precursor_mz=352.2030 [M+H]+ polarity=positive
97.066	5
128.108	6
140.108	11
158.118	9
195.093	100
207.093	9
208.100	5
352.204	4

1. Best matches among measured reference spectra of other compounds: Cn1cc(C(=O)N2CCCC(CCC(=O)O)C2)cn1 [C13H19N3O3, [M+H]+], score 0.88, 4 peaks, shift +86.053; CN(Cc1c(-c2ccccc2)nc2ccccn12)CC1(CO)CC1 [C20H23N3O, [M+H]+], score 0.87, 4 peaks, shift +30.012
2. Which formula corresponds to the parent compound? C21H25N3O2
3. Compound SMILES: CN(Cc1c(-c2ccccc2)nc2ccccn12)CC1(O)CCOCC1
4. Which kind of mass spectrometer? Bruker timsTOF Pro 2
5. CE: 40 eV
6. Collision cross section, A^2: 185.6
